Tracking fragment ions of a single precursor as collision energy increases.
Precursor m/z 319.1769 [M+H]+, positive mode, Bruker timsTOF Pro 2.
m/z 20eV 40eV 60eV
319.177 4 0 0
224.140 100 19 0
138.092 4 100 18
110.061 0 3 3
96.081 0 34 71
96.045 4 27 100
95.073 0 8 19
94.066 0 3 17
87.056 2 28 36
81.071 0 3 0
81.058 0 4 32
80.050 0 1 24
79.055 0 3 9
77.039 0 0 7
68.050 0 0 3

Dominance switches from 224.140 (C11H18N3O2+) to 96.045 (C5H6NO+) across the collision energy range.
{"fragments": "224.140 C11H18N3O2+; 138.092 C8H12NO+; 96.081 C6H10N+; 96.045 C5H6NO+; 95.073 C6H9N+; 94.066 C6H8N+; 87.056 C3H7N2O+; 81.058 C5H7N+", "formula": "C16H22N4O3", "smiles": "Cc1noc(C)c1CC(C)NC(=O)NCCOc1cccnc1"}
